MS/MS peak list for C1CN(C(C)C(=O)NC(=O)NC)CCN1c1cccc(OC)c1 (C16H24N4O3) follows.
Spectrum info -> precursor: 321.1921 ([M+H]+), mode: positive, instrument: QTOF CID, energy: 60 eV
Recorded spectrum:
77.0390 101
84.0805 188
92.0249 66
105.0599 55
107.0498 405
107.0737 55
108.0576 44
118.0626 42
118.0658 68
134.0597 364
135.0679 141
146.0607 59
150.0914 999
161.0840 66
162.0907 300
175.0826 48
175.0872 95
189.0998 80
189.1059 50
190.1098 122
Ion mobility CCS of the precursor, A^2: 180.9
